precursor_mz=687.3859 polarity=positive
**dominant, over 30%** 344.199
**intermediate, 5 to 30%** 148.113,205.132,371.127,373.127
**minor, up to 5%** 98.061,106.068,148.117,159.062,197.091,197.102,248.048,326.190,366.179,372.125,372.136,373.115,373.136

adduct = [2M+H]+
neutral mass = 343.1896
formula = C19H25N3O3
smiles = O=C(CC1CCCC(=O)N1)NCC(=O)N1CCCCc2ccccc21
name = N-[2-oxo-2-(2,3,4,5-tetrahydro-1H-1-benzazepin-1-yl)ethyl]-2-(6-oxopiperidin-2-yl)acetamide
instrument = Bruker timsTOF Pro 2
collision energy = stepped 20/40/60 eV
ccs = 252.9
